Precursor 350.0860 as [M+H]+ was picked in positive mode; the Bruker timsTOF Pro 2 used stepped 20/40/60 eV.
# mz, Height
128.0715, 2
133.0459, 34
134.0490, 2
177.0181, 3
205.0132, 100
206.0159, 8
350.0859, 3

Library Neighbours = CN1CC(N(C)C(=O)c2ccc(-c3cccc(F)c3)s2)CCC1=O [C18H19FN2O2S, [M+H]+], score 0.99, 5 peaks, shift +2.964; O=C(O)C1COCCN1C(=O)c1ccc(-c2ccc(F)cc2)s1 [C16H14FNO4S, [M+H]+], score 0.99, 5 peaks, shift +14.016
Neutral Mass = 349.0784
Candidate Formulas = C8H18F2N5O4PS (+0.6 ppm), C17H16FNO4S (+0.9 ppm), C19H18Cl2FN (-3.8 ppm), C10H21Cl2N3O6 (-5.8 ppm), C9H15ClF3N5O4 (+6.5 ppm); 96 CHNOPSFCl formulas within 10 ppm
Formula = C17H16FNO4S
Fragments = 205.0132 C11H6FOS+
Smiles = O=C(O)CC1CN(C(=O)c2ccc(-c3ccc(F)cc3)s2)CCO1
Name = 2-{4-[5-(4-fluorophenyl)thiophene-2-carbonyl]morpholin-2-yl}acetic acid
